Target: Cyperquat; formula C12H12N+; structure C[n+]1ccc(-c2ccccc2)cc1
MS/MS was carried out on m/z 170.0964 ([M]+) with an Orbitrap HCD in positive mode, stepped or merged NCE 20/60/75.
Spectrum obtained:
170.097 100 C12H12N+
128.062 25
154.065 9 C11H8N+
115.054 5
155.073 4 C11H9N+
127.054 4
65.039 4
169.089 3 C12H11N+
103.054 3
92.050 2 C6H6N+
